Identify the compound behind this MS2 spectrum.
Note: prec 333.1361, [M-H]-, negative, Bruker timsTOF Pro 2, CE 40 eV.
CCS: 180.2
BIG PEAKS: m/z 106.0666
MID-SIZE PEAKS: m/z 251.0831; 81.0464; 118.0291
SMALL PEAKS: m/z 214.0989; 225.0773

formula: C19H18N4O2
name: 1-methyl-N-{2-[(3-methylphenyl)carbamoyl]phenyl}-1H-imidazole-5-carboxamide
smiles: Cc1cccc(NC(=O)c2ccccc2NC(=O)c2cncn2C)c1
